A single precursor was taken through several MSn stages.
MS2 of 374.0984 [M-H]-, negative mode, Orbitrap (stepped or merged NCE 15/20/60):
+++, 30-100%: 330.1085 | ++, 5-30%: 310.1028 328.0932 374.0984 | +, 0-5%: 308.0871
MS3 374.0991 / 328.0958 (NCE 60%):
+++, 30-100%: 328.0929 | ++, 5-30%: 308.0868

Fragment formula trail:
C23H14F2NO2-, minus CH2O2 gives C22H12F2N-
formula	C23H15F2NO2
smiles	Cc1c(-c2ccc(-c3ccccc3F)cc2)nc2ccc(F)cc2c1C(=O)O
name	Brequinar
